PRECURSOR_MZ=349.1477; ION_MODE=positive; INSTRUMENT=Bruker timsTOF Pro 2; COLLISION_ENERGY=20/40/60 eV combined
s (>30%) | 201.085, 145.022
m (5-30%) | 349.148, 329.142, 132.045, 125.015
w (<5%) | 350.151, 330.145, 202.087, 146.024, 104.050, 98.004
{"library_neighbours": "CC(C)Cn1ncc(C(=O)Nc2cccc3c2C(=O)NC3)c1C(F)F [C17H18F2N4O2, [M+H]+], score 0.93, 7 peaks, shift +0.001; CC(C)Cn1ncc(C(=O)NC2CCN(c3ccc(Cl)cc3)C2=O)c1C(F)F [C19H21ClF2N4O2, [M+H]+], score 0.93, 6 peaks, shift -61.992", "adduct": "[M+H]+", "formula": "C17H18F2N4O2", "smiles": "C(C(C)C)n1ncc(C(=O)NCc2nc3ccccc3o2)c1C(F)F"}
